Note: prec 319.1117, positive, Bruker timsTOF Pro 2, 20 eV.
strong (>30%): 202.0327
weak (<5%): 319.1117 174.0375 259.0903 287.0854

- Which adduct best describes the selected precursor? [M+H]+
- Monoisotopic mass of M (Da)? 318.1038
- Any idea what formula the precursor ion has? C16H19N2O3S+
- Which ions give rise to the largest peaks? 202.0327 C11H8NOS+
- Fragment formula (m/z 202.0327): C11H8NOS+
- Which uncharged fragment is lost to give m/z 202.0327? C5H11NO2
- Candidate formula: C16H18N2O3S
- Count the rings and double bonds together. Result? 9
- What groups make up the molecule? ester; amide; methoxy; benzene ring; thiazole
- 2D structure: COC(=O)C(C)N(C)C(=O)c1cccc(-c2csc(C)n2)c1
- Any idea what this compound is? methyl 2-{N-methyl-1-[3-(2-methyl-1,3-thiazol-4-yl)phenyl]formamido}propanoate
